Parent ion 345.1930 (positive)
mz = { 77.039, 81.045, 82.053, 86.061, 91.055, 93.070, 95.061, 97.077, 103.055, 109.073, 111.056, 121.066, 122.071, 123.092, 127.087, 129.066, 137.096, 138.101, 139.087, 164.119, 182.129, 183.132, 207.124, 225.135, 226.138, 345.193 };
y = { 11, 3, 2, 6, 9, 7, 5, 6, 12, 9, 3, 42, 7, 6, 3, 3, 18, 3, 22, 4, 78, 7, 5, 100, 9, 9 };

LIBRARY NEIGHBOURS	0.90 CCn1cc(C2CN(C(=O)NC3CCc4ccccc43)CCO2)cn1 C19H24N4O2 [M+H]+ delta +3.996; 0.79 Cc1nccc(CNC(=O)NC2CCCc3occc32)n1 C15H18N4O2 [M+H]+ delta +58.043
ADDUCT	[M+H]+
NEUTRAL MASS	344.1848
FORMULA	C18H24N4O3
SMILES	c1c(C2CN(C(=O)NC(C)c3cccc(O)c3)CCO2)cnn1CC
INSTRUMENT	Bruker timsTOF Pro 2
COLLISION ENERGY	20/40/60 eV combined
CCS	175.2
